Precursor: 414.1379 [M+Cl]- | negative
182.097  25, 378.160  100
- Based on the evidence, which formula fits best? C25H21N3O
- For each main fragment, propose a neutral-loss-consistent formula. 378.160 C25H20N3O-, 182.097 C13H12N-
- Compound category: Organoheterocyclic compounds > Pyridines and derivatives > Phenylpyridines
- Does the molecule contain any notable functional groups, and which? amide, benzene ring, pyridine
- Compound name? Wnt-C59
- Best-matching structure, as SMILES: Cc1cc(-c2ccc(CC(=O)Nc3ccc(-c4cccnc4)cc3)cc2)ccn1
- Which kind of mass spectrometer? Orbitrap ID-X
- Which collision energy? 15% (normalized)
